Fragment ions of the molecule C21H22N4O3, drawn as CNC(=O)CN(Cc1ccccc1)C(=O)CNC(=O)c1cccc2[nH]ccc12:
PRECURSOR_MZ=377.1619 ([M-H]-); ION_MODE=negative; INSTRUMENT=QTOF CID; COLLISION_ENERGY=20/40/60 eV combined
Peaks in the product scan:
high [over 30%]: 159.057	199.051	230.093	377.160. mid [5 to 30%]: 116.049	173.073	320.139	331.134.
